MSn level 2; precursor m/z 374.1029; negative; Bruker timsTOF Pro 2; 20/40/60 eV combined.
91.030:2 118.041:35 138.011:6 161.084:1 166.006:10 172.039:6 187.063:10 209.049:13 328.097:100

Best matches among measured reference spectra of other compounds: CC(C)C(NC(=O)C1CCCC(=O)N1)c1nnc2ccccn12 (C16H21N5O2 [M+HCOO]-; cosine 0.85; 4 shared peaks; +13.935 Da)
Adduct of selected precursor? [M+HCOO]-
Monoisotopic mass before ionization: 329.1043
Formula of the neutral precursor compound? C16H16ClN5O
Compute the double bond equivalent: 11
Identify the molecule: 1-[(4-chlorophenyl)methyl]-3-(1-{[1,2,4]triazolo[4,3-a]pyridin-3-yl}ethyl)urea
Please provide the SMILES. CC(NC(=O)NCc1ccc(Cl)cc1)c1nnc2ccccn12
